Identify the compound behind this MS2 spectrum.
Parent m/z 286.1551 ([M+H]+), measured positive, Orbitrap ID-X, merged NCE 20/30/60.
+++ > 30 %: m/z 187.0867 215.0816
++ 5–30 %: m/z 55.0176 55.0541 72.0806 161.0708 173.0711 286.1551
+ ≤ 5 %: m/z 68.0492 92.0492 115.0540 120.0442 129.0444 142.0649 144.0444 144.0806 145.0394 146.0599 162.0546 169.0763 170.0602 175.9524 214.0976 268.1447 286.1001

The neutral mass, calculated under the [M+H]+ assumption, is 286.1551 - 1.0073 = 285.1478 Da.
Accurate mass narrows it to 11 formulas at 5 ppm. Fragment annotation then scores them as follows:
C7H21FN7O2P 0.0 ppm, 95%
C16H19N3O2 +0.3 ppm, 99%
C8H21ClFN7O -0.7 ppm, 83%
The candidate C16H19N3O2 wins on explained fragment intensity; error +0.3 ppm, RDBE 9.
Can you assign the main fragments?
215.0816 C12H11N2O2+, loss of C4H9N
187.0867 C11H11N2O+, loss of C5H9NO
173.0711 C10H9N2O+, loss of C6H11NO
161.0708 C9H9N2O+, loss of C7H11NO
72.0806 C4H10N+, loss of C12H10N2O2
55.0541 C4H7+, loss of C12H13N3O2
55.0176 C3H3O+, loss of C13H17N3O
Putative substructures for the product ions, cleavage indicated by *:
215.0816 *C(=O)CCCc1nc2ccccc2c(=O)[nH]1
187.0867 *CCCc1nc2ccccc2c(=O)[nH]1
173.0711 *CCc1nc2ccccc2c(=O)[nH]1
161.0708 *Cc1nc2ccccc2c(=O)[nH]1
In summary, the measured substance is CC1CC1NC(=O)CCCc1nc2ccccc2c(=O)[nH]1, of composition C16H19N3O2.
